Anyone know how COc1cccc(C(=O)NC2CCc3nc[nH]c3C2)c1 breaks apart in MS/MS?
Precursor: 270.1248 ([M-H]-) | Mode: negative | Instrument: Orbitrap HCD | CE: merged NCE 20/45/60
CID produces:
strong (>30%): 270.1241 [C15H16N3O2-] 41.9981 [CNO-]
medium (5-30%): 176.0710 [C10H10NO2-] 150.0554 [C8H8NO2-] 81.0453 [C4H5N2-]
